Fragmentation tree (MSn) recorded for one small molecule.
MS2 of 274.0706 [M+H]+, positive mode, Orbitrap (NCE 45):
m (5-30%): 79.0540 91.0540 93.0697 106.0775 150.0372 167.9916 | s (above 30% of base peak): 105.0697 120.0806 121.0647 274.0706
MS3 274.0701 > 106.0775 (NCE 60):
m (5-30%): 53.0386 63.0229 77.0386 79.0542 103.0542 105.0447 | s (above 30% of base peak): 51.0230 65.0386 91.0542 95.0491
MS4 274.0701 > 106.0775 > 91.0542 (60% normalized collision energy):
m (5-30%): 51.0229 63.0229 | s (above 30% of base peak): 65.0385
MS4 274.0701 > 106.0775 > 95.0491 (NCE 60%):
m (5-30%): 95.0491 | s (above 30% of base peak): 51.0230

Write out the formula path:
C15H13FNOS+ -(C7H3FNOS)-> C8H10+ -(CH3)-> C7H7+
formula	C15H12FNOS
smiles	Cc1ccc(C)c(-n2sc3cc(F)ccc3c2=O)c1
